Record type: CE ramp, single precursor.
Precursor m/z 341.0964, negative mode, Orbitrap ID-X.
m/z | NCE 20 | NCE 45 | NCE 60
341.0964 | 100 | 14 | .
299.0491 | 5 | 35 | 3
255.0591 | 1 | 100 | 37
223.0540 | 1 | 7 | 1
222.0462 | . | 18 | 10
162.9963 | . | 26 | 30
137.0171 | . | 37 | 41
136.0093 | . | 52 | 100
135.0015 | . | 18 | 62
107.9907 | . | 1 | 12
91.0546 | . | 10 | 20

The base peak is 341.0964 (C18H17N2O3S-) when the collision energy is low and 136.0093 (C6H4N2S-) when it is high.
Precursor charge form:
[M-H]-
Write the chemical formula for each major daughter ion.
299.0491 C15H11N2O3S-, 255.0591 C14H11N2OS-, 222.0462 C10H10N2O2S-, 162.9963 C7H3N2OS-, 137.0171 C6H5N2S-, 136.0093 C6H4N2S-, 135.0015 C6H3N2S-, 91.0546 C7H7-
Top-ranked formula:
C18H18N2O3S
Can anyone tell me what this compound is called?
isopropyl 4-cyano-3-methyl-5-[(phenylacetyl)amino]-2-thiophenecarboxylate
Resolved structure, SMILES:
Cc1c(C(=O)OC(C)C)sc(NC(=O)Cc2ccccc2)c1C#N
